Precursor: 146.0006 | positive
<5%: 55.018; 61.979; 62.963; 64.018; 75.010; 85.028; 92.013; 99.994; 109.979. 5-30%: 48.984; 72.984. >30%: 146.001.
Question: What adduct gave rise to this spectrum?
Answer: [M+H]+
Question: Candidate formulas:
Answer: C5H4ClNO2 (+1.8 ppm), C4H4NO3P (+3.1 ppm)
Question: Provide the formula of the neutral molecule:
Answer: C5H4ClNO2
Question: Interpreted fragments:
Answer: 64.018 C4H2N+
Question: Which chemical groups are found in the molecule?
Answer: pyridine, aryl chloride
Question: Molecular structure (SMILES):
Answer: O=c1cc(O)c(Cl)c[nH]1
Question: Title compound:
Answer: Gimeracil
Question: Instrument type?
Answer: Orbitrap ID-X, MSn scans merged into one pseudo-MS2
Question: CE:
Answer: stepped or merged NCE 20/40/60
